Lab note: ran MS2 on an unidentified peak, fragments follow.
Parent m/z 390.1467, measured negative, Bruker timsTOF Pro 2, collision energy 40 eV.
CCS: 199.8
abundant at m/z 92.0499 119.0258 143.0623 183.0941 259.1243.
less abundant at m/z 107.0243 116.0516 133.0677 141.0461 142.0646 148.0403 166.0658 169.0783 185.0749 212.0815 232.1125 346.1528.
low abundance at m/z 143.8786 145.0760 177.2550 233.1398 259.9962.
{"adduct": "[M-H]-", "neutral_mass": "391.1532", "precursor_ion": "C22H20N3O4-", "formula": "C22H21N3O4", "groups": "carboxylic acid, amide, benzene ring, morpholine, pyrazole", "smiles": "CC1(c2ccccc2)CN(C(=O)c2cc(C(=O)O)nn2-c2ccccc2)CCO1"}
